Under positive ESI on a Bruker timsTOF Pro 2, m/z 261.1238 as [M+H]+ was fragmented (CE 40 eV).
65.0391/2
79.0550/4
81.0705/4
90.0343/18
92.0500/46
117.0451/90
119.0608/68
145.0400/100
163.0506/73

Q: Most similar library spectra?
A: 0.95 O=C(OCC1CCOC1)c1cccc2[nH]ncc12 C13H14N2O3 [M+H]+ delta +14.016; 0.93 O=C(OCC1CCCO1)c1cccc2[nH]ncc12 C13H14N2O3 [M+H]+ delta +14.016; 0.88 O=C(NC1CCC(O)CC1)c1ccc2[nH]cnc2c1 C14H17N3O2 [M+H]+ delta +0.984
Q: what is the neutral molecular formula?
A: C14H16N2O3
Q: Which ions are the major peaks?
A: 163.0506 C8H7N2O2+; 145.0400 C8H5N2O+; 119.0608 C7H7N2+; 117.0451 C7H5N2+; 79.0550 C6H7+
Q: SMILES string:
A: O=C(OCC1CCCOC1)c1cccc2[nH]ncc12
